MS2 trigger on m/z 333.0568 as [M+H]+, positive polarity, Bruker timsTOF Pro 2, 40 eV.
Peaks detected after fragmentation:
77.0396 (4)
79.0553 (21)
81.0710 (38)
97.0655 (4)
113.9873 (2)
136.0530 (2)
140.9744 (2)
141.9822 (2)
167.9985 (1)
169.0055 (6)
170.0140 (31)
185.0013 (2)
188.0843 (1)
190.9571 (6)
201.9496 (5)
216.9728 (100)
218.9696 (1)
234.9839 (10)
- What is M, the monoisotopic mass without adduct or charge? 332.0485
- Annotated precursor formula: C14H18ClO5S+
- Product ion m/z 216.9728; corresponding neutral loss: C6H12O2
- Which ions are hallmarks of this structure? 77.0396 = phenyl
- Top-ranked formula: C14H17ClO5S
- Note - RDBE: 6
- Which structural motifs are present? benzene ring; aryl chloride
- Predicted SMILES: O=S(=O)(CCC1CCCO1)c1cc2c(cc1Cl)OCCO2
